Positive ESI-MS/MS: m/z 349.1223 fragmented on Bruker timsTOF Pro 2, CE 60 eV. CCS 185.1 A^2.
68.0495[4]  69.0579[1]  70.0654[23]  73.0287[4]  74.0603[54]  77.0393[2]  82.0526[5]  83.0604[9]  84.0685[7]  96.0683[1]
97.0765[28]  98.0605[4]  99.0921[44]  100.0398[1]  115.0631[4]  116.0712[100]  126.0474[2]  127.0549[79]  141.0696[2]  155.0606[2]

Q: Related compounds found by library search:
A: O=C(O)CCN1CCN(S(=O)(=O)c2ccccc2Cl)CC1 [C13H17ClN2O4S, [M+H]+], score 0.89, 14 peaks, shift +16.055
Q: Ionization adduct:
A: [M+H]+
Q: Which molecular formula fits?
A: C17H20N2O4S
Q: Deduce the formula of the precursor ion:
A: C17H21N2O4S+
Q: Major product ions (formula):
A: 127.0549 C10H7+; 116.0712 C5H10NO2+; 99.0921 C5H11N2+; 97.0765 C5H9N2+; 74.0603 C3H8NO+
Q: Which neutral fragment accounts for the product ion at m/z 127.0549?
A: C7H14N2O4S
Q: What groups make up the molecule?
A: carboxylic acid, tertiary amine, sulfonamide, benzene ring, piperazine
Q: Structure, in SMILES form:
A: O=C(O)CCN1CCN(S(=O)(=O)c2ccc3ccccc3c2)CC1
Q: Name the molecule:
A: 3-[4-(naphthalene-2-sulfonyl)piperazin-1-yl]propanoic acid
